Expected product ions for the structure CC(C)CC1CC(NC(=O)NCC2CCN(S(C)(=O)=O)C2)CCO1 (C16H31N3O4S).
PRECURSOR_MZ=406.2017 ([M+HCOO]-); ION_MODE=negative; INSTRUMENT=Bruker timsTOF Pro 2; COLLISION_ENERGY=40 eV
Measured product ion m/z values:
strong (>30%): 177.0704 [C6H13N2O2S-]
medium (5-30%): 360.1941 [C16H30N3O4S-] 203.0478 175.0549 [C6H11N2O2S-] 93.9955 [CH4NO2S-] 78.9853 [CH3O2S-]
weak (<5%): 282.2184 [C15H28N3O2-]
